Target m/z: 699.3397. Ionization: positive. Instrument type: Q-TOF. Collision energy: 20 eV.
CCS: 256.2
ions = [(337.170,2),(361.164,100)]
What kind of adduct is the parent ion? [2M+Na]+
Calc. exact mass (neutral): 338.1743
MolecularFormula: C19H22N4O2
Give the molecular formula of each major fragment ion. 361.164 C19H22N4NaO2+
